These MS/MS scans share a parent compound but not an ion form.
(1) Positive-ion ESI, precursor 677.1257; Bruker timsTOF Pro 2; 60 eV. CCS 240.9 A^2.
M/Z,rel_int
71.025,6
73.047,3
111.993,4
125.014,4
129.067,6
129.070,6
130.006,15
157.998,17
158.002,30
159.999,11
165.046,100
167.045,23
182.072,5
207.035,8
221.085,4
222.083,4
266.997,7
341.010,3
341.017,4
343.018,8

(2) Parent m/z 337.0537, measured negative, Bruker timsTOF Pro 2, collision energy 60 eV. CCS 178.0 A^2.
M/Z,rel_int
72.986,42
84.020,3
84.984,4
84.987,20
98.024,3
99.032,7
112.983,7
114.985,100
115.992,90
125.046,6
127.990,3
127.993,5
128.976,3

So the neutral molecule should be 338.0592 from 677.1257 as [2M+H]+; 338.0610 from 337.0537 as [M-H]-.
State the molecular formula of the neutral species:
C14H15ClN4O2S
Which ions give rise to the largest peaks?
from the [2M+H]+ precursor, 165.046 C10H10Cl+; 158.002 C4H4N3O2S+; 130.006 C3H4N3OS+; 129.070 C10H9+; 125.014 C7H6Cl+
Compound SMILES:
O=C(CSc1n[nH]c(=O)[nH]1)NC1CC(c2cccc(Cl)c2)C1
